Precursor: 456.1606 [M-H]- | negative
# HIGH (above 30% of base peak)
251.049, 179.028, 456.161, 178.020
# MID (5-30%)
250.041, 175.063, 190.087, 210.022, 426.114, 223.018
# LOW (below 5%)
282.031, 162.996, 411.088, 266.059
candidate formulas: C31H23NO3 (+0.2 ppm), C23H27N3O5S (+1.6 ppm), C25H29Cl2N3O (-1.9 ppm), C13H25F2N9O5S (+2.5 ppm), C18H33ClF5NS2 (+3.4 ppm); 114 CHNOPSFCl formulas within 5 ppm
formula: C23H27N3O5S
fragments: 251.049 C11H11N2O3S-, 179.028 C8H7N2OS-, 178.020 C8H6N2OS-
groups: ester, methoxy, tertiary amine, benzene ring, thiophene, pyrimidine
smiles: CCOC(=O)c1sc2nc(CN3CCc4cc(OC)c(OC)cc4C3C)[nH]c(=O)c2c1C
instrument: Orbitrap ID-X
collision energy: stepped or merged NCE 20/45/60
